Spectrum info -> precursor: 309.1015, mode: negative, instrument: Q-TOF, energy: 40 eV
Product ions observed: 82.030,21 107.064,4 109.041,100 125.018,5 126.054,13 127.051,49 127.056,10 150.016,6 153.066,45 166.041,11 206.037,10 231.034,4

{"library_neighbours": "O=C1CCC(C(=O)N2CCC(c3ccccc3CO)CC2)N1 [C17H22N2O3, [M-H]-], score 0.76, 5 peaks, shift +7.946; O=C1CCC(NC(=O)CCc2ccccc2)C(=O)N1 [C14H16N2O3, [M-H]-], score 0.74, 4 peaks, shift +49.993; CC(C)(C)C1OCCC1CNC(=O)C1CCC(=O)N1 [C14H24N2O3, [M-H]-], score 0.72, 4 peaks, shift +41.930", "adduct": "[M-H]-", "candidate_formulas": "C14H11FN8 (-0.9 ppm), C15H19ClN2O3 (+1.1 ppm), C11H17F3N4OS (+4.1 ppm), C9H20ClN6O2P (+4.5 ppm), C11H12F2N8O (-4.6 ppm); 46 CHNOPSFCl formulas within 10 ppm", "formula": "C15H19ClN2O3", "fragments": "153.066 C7H9N2O2-; 127.051 C5H7N2O2-; 109.041 C5H5N2O-", "name": "N-[1-(4-chlorophenyl)-1-methoxypropan-2-yl]-5-oxopyrrolidine-2-carboxamide", "smiles": "C(C)(NC(=O)C1CCC(=O)N1)C(OC)c1ccc(Cl)cc1"}
